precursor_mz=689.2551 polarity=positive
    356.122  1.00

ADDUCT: [2M+Na]+
FORMULA: C16H19N3O5
FRAGMENTS: 356.122 C16H19N3NaO5+
INSTRUMENT: Bruker timsTOF Pro 2
COLLISION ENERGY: 20 eV
CCS: 246.2
